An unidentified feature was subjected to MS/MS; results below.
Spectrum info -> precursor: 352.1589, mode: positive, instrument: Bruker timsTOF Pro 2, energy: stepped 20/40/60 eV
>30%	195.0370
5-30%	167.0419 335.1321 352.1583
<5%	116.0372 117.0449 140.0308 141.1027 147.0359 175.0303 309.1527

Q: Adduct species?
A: [M+H]+
Q: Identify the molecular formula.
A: C16H19F2N5O2
Q: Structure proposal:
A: NC(=O)N1CCCC(CNC(=O)c2ccc3[nH]c(C(F)F)nc3c2)C1
